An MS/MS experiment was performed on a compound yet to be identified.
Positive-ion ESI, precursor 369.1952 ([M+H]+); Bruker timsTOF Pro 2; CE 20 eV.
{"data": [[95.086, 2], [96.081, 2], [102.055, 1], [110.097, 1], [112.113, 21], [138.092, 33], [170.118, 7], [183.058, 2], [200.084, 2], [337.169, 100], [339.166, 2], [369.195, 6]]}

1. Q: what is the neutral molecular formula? C19H29ClN2O3
2. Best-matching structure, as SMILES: c1c(Cl)ccc(OCC)c1CCNC(=O)N1CCCC(C)(OC)CC1
